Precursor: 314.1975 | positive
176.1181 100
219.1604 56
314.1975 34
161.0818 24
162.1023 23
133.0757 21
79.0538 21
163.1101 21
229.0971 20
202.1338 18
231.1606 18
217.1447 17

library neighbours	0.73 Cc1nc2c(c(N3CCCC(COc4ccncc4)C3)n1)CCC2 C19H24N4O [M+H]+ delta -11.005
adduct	[M+H]+
neutral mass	313.1903
formula	C17H23N5O
fragments	161.0818 C8H9N4+, 79.0538 C6H7+
groups	amide, benzene ring
smiles	Cc1ccc(-n2nnnc2CNC(=O)CCC2CCCC2)cc1
instrument	Orbitrap ID-X
collision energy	NCE 45%
